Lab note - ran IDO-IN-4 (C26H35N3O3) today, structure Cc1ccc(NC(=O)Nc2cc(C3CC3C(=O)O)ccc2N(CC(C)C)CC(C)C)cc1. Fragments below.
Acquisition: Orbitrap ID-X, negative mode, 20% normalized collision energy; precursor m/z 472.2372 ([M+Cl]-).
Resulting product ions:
436.259	19	C26H34N3O3-
329.186	100	C19H25N2O3-
303.206	7	C18H27N2O2-
89.024	3
